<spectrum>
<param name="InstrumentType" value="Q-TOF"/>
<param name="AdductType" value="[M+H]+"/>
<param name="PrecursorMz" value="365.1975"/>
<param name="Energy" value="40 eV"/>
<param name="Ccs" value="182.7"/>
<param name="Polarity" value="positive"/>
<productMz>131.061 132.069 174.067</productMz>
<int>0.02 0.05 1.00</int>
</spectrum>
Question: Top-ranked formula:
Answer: C21H24N4O2
Question: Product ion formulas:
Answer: 174.067 C9H8N3O+, 132.069 C8H8N2+
Question: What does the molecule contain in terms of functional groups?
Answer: urea, benzene ring, pyridine, morpholine, imidazole
Question: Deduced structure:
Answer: O=C(NCc1ccn2ccnc2c1)N1CCOC(CCc2ccccc2)C1
